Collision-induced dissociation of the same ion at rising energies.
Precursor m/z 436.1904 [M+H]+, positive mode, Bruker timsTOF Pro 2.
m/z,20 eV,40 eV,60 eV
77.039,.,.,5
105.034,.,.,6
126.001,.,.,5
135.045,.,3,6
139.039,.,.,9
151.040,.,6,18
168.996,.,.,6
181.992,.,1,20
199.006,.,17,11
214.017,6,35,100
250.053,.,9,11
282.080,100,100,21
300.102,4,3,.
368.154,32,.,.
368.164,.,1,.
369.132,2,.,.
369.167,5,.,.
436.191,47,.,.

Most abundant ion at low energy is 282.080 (C13H16NO4S+); at high energy it is 214.017 (C8H8NO4S+).
Formula	C21H29N3O5S
Smiles	COc1ccc(C(=O)N2CCN(C(=O)C3CC3)CC2)cc1S(=O)(=O)NC1CCCC1
